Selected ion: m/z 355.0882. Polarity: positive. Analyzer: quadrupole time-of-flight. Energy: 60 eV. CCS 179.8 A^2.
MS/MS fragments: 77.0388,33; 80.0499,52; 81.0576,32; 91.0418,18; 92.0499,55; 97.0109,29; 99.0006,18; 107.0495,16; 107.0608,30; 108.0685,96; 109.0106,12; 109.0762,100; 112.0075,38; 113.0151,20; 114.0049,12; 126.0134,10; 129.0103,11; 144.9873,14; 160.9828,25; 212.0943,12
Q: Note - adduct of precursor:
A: [M+H]+
Q: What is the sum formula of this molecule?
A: C16H19ClN2O3S
Q: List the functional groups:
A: aniline nitrogen; sulfonamide; benzene ring; pyridine; aryl chloride
Q: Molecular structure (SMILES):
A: n1cccc(C)c1NS(=O)(=O)c1cc(Cl)c(C)cc1OCCC
